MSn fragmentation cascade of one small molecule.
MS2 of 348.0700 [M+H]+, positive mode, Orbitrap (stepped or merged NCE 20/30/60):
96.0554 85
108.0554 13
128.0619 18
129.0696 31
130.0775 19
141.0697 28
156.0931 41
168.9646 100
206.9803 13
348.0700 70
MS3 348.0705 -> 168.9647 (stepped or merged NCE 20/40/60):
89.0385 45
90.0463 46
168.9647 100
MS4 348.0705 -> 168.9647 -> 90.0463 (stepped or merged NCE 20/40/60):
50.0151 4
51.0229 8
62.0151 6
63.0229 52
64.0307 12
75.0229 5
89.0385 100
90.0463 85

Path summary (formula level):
C16H19BrN3O+ -(C9H13N3O)-> C7H6Br+
Q: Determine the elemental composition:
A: C16H18BrN3O
Q: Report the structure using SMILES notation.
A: Brc1cccc(C2(CNc3ncccn3)CCOCC2)c1
